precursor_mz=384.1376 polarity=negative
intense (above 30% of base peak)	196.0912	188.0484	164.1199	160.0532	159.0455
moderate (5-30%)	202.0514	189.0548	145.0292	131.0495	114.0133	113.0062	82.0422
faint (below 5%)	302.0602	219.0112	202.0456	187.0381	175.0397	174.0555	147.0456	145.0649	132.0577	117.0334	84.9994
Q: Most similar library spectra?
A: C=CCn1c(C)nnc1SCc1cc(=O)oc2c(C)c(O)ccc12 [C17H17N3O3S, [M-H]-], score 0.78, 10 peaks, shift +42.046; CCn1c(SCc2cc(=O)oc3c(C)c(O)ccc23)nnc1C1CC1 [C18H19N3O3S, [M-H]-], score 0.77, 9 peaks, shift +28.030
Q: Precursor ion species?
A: [M-H]-
Q: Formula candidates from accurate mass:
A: C14H24N7O2PS (-0.3 ppm), C20H23N3O3S (-2.9 ppm), C12H25ClFN7O2S (-3.7 ppm), C20H20F5NO (-4.2 ppm), C11H19F4N9S (+7.4 ppm); 106 CHNOPSFCl formulas within 10 ppm
Q: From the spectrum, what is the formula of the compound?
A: C20H23N3O3S
Q: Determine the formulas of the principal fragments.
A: 196.0912 C9H14N3S-; 189.0548 C11H9O3-; 164.1199 C9H14N3-; 159.0455 C10H7O2-; 145.0292 C9H5O2-; 131.0495 C9H7O-; 114.0133 C3H4N3S-; 82.0422 C3H4N3-
Q: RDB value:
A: 11
Q: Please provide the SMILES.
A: Cc1c(O)ccc2c(CSc3nnc(C)n3C3CCCCC3)cc(=O)oc12
Q: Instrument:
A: Bruker timsTOF Pro 2
Q: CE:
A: 60 eV
Q: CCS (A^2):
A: 185.1
